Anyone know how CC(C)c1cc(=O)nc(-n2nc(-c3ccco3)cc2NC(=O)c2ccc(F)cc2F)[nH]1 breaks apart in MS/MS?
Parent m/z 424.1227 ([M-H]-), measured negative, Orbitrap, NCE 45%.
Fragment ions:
41.9981 (0.09) / 113.0203 (0.04) / 135.0559 (0.06) / 153.0663 (1.00) / 174.0303 (0.21) / 267.0683 (0.04) / 268.0520 (0.40) / 288.0583 (0.13) / 310.0936 (0.05) / 313.0538 (0.05) / 361.1099 (0.05) / 424.1239 (0.03)
